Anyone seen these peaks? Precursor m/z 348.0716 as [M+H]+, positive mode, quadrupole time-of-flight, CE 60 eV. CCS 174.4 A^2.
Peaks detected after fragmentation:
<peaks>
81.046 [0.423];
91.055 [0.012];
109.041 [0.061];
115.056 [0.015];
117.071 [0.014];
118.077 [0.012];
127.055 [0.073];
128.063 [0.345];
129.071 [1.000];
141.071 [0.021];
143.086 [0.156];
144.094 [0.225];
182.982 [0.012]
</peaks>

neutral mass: 347.0633
formula: C16H18BrN3O
precursor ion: C16H19BrN3O+
fragments: 129.071 C10H9+, 128.063 C10H8+, 81.046 C4H5N2+
groups: amide, benzene ring, pyrrolidine, pyrazole, aryl bromide
smiles: Cc1cc(C2CCCN2C(=O)Cc2ccn[nH]2)ccc1Br
name: 1-[2-(4-bromo-3-methylphenyl)pyrrolidin-1-yl]-2-(1H-pyrazol-5-yl)ethan-1-one
